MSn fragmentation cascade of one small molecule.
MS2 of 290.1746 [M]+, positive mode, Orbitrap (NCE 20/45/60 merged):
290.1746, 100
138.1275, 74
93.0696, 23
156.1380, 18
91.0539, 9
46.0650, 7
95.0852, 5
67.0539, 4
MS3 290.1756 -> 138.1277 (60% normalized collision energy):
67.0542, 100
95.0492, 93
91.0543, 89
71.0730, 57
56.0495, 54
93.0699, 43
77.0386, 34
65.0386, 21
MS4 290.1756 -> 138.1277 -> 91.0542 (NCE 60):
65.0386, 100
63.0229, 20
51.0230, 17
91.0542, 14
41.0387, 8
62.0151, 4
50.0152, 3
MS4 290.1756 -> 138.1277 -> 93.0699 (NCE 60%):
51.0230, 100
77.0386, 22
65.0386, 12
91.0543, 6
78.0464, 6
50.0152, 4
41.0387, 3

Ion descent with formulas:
C17H24NO3+ -(C8H8O3)-> C9H16N+ -(C2H9N)-> C7H7+
C17H24NO3+ -(C8H8O3)-> C9H16N+ -(C2H7N)-> C7H9+
- Empirical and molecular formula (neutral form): C17H24NO3+
- What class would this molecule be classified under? Tropane alkaloids
- What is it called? Methylhomatropine
- Structure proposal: C[N+]1(C)C2CCC1CC(OC(=O)C(O)c1ccccc1)C2
